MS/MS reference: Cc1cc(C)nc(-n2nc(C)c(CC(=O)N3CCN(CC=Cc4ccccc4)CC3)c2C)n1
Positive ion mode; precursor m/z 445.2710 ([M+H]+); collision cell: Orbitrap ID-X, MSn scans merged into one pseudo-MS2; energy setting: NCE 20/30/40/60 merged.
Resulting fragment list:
strong (>30%): 91.0541 [C7H7+] 115.0541 [C9H7+] 117.0696 [C9H9+]
medium (5-30%): 63.0228 [C5H3+] 65.0385 [C5H5+] 89.0385 215.1291 [C12H15N4+] 329.2083 [C17H25N6O+] 445.2703 [C26H33N6O+]
weak (<5%): 174.1025 [C10H12N3+] 175.1104 [C10H13N3+] 243.1240 [C13H15N4O+]
